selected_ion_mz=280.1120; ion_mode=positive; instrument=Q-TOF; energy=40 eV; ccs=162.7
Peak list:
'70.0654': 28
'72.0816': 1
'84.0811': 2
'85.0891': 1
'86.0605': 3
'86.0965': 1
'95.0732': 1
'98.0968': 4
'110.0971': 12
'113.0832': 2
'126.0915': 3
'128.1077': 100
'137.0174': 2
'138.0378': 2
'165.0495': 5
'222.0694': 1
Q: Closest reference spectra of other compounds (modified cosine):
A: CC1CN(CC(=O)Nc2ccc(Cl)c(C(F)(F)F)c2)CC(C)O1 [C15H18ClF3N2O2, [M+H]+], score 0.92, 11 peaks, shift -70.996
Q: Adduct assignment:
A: [M+H]+
Q: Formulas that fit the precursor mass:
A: C13H17N3O2S (+2.1 ppm), C18H14FNO (-4.4 ppm), C12H22ClNO2S (-4.5 ppm), C10H16ClF2N5 (-5.4 ppm), C15H15F2NO2 (-8.5 ppm); 23 CHNOPSFCl formulas within 10 ppm
Q: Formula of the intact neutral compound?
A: C13H17N3O2S
Q: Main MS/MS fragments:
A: 128.1077 C7H14NO+, 110.0971 C7H12N+, 70.0654 C4H8N+
Q: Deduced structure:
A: N(C(=O)CN1CC(C)OCC1C)c1sccc1C#N
